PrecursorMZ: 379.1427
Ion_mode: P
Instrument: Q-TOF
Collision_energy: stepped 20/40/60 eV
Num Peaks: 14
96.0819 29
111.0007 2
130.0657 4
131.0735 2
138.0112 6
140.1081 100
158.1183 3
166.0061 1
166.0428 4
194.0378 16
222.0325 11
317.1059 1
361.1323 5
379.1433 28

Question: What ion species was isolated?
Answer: [M+H]+
Question: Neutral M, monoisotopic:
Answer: 378.1346
Question: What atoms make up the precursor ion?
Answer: C19H24ClN2O4+
Question: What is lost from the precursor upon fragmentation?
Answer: H2O (water) to 361.1323
Question: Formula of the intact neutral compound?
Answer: C19H23ClN2O4
Question: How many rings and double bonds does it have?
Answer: 9
Question: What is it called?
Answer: 3-{1-[1-(4-chlorophenyl)-2-oxopyrrolidine-3-carbonyl]piperidin-3-yl}propanoic acid
Question: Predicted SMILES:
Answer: O=C(O)CCC1CCCN(C(=O)C2CCN(c3ccc(Cl)cc3)C2=O)C1
